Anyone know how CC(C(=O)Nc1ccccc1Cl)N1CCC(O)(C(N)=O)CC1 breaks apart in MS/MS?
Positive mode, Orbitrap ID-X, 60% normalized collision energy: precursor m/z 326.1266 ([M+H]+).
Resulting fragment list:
TALL (>30%):
126.091 [C7H12NO+] / 171.113 [C8H15N2O2+]
MEDIUM (5-30%):
56.049 [C3H6N+] / 98.060 [C5H8NO+]
SHORT (<5%):
44.049 [C2H6N+] / 110.060 [C6H8NO+]
